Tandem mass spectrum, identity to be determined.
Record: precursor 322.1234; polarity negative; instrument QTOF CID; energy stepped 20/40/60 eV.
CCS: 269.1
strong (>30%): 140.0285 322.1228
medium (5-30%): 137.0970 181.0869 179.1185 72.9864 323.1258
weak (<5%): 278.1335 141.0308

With [M-H]- as the ion type, we get M = 322.1234 + 1.0073 = 323.1307.
Taking C15H21N3O3S from the 42 candidates at 10 ppm (+1.0 ppm error, RDBE 7).
Breaking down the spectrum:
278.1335 C14H20N3OS-, loss of carbon dioxide (CO2)
181.0869 C10H13O3-, loss of C5H7N3S
140.0285 C5H6N3S-, loss of C10H14O3
137.0970 C9H13O-, loss of C6H7N3O2S
Suggested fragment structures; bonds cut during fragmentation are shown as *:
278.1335 *CC1(CC(=O)Nc2nnc(C3CC3)s2)CCCCC1
181.0869 *C(=O)CC1(CC(=O)O)CCCCC1
140.0285 *Nc1nnc(C2CC2)s1
Output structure O=C(O)CC1(CC(=O)Nc2nnc(C3CC3)s2)CCCCC1, formula C15H21N3O3S.
